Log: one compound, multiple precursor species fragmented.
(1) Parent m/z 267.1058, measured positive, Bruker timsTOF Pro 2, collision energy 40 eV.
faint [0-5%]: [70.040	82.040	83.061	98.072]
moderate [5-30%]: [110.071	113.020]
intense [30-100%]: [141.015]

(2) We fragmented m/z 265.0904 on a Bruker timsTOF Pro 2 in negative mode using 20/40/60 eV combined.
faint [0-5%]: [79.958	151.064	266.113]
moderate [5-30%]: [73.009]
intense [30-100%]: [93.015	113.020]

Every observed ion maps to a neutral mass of 266.0985 from 267.1058 as [M+H]+, 266.0977 from 265.0904 as [M-H]-.
Proposed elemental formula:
C12H12F2N4O
Fragmentation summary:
from the [M+H]+ precursor, 141.015 C7H3F2O+, 113.020 C6H3F2+, 110.071 C5H8N3+, 82.040 C3H4N3+
Compound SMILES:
CCn1cnnc1CNC(=O)c1cc(F)ccc1F
